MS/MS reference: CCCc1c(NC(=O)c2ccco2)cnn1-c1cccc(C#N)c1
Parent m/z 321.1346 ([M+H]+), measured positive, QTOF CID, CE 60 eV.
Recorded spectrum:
- HIGH: 95.0132
- MID: 102.0344 129.0452
- LOW: 194.0714 155.0608 130.0424 168.0664
Ion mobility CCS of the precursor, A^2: 256.8
